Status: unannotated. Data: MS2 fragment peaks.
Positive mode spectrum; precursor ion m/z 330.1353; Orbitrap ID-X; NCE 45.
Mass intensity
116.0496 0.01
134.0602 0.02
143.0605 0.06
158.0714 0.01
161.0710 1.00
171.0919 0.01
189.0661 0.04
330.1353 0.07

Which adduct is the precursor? [M+H]+. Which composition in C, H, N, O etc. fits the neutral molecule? C19H15N5O. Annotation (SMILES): c12nc3ccccc3n1CCN2C(=O)c1cc(-n2cccc2)ccn1.
